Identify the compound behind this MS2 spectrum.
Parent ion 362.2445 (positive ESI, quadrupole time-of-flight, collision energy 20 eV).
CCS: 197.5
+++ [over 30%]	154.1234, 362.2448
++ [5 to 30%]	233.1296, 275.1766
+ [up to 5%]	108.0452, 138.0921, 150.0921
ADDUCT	[M+H]+
FORMULA	C20H31N3O3
RDBE	7
SMILES	CC(C)Oc1ccc(CNC(=O)CC2(N3CCOCC3)CCCC2)cn1
